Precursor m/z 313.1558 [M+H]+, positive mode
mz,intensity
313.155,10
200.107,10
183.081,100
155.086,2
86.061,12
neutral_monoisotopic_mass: 312.1474
Formula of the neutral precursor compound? C18H20N2O3
Formula, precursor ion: C18H21N2O3+
Which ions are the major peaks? 200.107 C13H14NO+; 183.081 C13H11O+; 86.061 C4H8NO+
What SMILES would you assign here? O=C(NCc1ccccc1Oc1ccccc1)C1COCCN1
Which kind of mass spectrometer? Bruker timsTOF Pro 2
Which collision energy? 20 eV
Collision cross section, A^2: 169.2
